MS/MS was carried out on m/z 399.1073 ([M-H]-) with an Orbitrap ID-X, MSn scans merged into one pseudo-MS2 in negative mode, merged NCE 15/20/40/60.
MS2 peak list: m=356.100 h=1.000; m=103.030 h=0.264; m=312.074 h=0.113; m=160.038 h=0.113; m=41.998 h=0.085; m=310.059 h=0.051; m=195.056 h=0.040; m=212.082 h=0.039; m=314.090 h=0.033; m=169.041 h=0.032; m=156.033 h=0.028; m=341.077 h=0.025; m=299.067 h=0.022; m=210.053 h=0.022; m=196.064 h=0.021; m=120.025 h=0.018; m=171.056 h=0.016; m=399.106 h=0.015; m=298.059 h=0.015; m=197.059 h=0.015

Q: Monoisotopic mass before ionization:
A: 400.1147
Q: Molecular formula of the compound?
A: C20H15F3N4O2
Q: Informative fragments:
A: 41.998 = cyanate
Q: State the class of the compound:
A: Benzene and substituted derivatives / Trifluoromethylbenzenes
Q: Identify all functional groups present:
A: ketone; nitrile; urea; benzene ring; pyridine; trifluoromethyl
Q: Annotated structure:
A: CC(=O)C1=C(C)N(c2cccc(C(F)(F)F)c2)C(=O)NC1c1ccc(C#N)nc1
